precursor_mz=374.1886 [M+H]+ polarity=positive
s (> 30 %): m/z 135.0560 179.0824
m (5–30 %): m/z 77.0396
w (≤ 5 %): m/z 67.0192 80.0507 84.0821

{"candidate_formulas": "C14H32ClN3O4S (+3.0 ppm), C20H24FN3O3 (+3.1 ppm), C10H28N7O6P (-6.8 ppm); 68 CHNOPSFCl formulas within 10 ppm", "formula": "C20H24FN3O3", "rdbe": "10", "smiles": "CC1Cc2c(C(=O)N3CCC(Oc4cccc(F)c4)CC3)n[nH]c2C(C)O1", "instrument": "Bruker timsTOF Pro 2", "collision_energy": "60 eV", "ccs": "195.1"}
